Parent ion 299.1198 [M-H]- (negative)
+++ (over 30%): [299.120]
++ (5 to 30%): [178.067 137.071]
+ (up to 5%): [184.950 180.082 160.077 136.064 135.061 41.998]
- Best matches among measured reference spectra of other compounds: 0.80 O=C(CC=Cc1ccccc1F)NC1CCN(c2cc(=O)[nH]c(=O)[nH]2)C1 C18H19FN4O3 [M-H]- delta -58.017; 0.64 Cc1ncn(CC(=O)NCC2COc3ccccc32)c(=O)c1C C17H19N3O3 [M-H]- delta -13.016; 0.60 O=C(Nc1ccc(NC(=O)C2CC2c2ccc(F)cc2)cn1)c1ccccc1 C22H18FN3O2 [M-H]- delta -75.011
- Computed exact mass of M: 300.1274
- Candidate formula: C17H17FN2O2
- Assign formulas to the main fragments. 178.067 C10H9FNO-; 137.071 C7H9N2O-
- Common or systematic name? 2-(4-fluorophenyl)-N-(4,5,6,7-tetrahydro-1,2-benzoxazol-3-yl)cyclopropane-1-carboxamide
- Structure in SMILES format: O=C(Nc1noc2c1CCCC2)C1CC1c1ccc(F)cc1
- Which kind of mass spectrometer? Orbitrap ID-X
- Which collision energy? NCE 20%
